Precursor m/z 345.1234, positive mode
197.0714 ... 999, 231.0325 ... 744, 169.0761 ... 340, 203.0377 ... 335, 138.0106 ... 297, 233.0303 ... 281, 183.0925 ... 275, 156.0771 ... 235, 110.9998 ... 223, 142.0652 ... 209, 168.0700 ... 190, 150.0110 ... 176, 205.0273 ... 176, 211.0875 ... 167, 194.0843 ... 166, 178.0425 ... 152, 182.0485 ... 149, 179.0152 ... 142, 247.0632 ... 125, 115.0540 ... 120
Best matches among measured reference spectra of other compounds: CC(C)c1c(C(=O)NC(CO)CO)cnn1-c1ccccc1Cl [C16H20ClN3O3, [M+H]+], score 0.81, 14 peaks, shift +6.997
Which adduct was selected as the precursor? [M+H]+
Theoretical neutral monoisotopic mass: 344.1152
Possible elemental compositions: C8H19Cl2FN10 (+1.7 ppm), C16H17ClN6O (+2.6 ppm), C11H22FN2O7P (+3.7 ppm), C16H25ClN2S2 (+3.9 ppm), C17H20N4S2 (+9.3 ppm); 82 CHNOPSFCl formulas within 10 ppm
Candidate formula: C16H17ClN6O
Precursor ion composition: C16H18ClN6O+
Determine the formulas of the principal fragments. 231.0325 C12H8ClN2O+, 197.0714 C12H9N2O+, 169.0761 C11H9N2+
Which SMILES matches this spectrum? CC(C)c1c(C(=O)NCc2nnc[nH]2)cnn1-c1ccccc1Cl
Which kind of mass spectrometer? Bruker timsTOF Pro 2
CE: 60 eV
Collision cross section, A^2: 184.1
